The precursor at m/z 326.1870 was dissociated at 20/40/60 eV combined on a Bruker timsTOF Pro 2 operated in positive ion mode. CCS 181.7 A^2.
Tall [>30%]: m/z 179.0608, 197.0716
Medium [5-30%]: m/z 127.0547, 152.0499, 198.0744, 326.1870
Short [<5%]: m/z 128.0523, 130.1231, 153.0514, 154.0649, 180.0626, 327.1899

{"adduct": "[M+H]+", "formula": "C19H23N3O2", "smiles": "CC1CN(C(=O)Nc2cccnc2-c2ccccc2)CC(C)(C)O1", "name": "2,2,6-trimethyl-N-(2-phenylpyridin-3-yl)morpholine-4-carboxamide"}
